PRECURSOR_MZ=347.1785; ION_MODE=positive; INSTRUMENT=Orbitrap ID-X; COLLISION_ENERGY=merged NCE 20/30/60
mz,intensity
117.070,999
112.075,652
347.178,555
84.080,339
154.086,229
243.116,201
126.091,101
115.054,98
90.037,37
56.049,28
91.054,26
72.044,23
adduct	[M+H]+
formula	C19H26N2O2S
smiles	CC(=O)N1CCC(C(=O)N2CCSC(c3ccccc3)CC2)CC1
